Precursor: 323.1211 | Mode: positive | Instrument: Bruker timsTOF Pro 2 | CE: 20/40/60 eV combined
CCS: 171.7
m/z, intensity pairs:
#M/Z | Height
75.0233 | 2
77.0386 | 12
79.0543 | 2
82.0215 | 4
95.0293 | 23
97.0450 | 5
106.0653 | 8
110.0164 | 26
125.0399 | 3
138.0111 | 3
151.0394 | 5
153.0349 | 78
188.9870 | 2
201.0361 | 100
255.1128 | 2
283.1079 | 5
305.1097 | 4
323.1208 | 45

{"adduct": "[M+H]+", "precursor_ion": "C16H17F2N2O3+", "formula": "C16H16F2N2O3", "rdbe": "9", "groups": "amide, methoxy, benzene ring, pyridine", "smiles": "COc1ccc(C(=O)NCc2cccc(C)n2)c(OC(F)F)c1"}
